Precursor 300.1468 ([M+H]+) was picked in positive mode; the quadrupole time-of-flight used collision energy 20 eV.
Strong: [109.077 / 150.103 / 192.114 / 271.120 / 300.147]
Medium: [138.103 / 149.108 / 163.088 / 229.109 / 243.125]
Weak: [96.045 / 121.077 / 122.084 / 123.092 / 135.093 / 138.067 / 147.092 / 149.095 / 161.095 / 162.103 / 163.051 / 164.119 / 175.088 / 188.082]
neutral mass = 299.1382
precursor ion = C15H18N5O2+
fragments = 271.120 C14H15N4O2+, 163.088 C9H11N2O+, 150.103 C8H12N3+, 138.103 C7H12N3+, 109.077 C6H9N2+
formula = C15H17N5O2
rdbe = 10
groups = secondary amine, pyrrolidine, furan, pyrazole
smiles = Cc1c(C2CNCC2c2nc(-c3ccco3)no2)cnn1C
